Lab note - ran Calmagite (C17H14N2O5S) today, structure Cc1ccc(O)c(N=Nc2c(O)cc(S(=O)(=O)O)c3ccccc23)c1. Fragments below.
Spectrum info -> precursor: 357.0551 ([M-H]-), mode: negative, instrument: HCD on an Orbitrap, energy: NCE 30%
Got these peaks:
63.962 <0.68> 159.045 <0.04> 170.025 <0.07> 171.032 <0.08> 172.040 <0.20> 221.999 <0.05> 234.994 <0.04> 236.002 <1.00> 293.092 <0.06> 357.053 <0.43>
